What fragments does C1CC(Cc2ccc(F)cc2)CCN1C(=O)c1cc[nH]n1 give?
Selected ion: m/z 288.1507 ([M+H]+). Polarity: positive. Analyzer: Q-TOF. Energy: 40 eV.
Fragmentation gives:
[
95.025 : 100
109.045 : 6
194.135 : 23
]
